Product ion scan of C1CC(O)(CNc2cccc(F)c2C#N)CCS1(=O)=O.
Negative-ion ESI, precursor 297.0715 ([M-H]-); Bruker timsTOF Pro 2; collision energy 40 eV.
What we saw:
63.9636|8.6 O2S-; 83.0508|4.1 C5H7O-; 93.0012|2.4 C2H5O2S-; 100.0197|3.8 C7H2N-; 115.0312|7.7; 120.0261|100.0 C7H3FN-; 135.0367|83.2 C7H4FN2-; 149.0526|13.8 C8H6FN2-; 203.0614|4.0 C11H8FN2O-; 205.0775|2.1 C11H10FN2O-
